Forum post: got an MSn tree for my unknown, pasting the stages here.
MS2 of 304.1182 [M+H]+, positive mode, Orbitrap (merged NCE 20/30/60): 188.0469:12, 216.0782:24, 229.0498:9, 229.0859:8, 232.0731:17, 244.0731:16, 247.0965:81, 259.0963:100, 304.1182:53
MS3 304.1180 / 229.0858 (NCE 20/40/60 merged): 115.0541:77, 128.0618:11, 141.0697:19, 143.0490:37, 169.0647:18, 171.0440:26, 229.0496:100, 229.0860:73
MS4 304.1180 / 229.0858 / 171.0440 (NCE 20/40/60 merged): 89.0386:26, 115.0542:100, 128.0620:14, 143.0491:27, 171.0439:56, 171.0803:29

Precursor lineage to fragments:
C16H18NO5+, minus C2H5NO2 gives C14H13O3+, minus C3H6O gives C11H7O2+
formula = C16H17NO5
smiles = COc1ccc2c3c(c(=O)oc2c1OCC(N)=O)CCCC3
name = 2-[(3-methoxy-6-oxo-7,8,9,10-tetrahydro-6H-benzo[c]chromen-4-yl)oxy]acetamide
